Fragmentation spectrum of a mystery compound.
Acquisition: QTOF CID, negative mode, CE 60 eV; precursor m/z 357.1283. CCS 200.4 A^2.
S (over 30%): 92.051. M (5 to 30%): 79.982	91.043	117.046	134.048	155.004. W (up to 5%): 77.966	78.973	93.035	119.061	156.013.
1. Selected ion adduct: [M-H]-
2. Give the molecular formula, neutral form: C19H22N2O3S
3. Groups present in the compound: amide, sulfonamide, benzene ring
4. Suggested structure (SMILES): c1ccc2c(c1)C(NC(=O)c1ccc(S(N)(=O)=O)cc1)C(C)CCC2
5. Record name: N-{6-methyl-6,7,8,9-tetrahydro-5H-benzo[7]annulen-5-yl}-4-sulfamoylbenzamide
